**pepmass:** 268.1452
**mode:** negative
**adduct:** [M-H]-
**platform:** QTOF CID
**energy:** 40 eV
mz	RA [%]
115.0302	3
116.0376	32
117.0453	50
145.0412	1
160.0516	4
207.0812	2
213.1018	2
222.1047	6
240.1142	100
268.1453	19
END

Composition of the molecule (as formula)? C16H19N3O. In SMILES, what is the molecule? CC1CC2(CCC2)CN1C(=O)c1cccc2[nH]cnc12.
